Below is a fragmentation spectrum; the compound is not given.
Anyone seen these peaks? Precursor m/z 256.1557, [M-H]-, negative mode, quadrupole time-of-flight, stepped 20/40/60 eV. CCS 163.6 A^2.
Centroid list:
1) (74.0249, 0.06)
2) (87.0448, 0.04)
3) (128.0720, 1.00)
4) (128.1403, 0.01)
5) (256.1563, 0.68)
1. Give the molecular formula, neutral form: C13H23NO4
2. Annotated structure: CC(C)(NC(=O)COCC1CC1)C(C)(C)C(=O)O
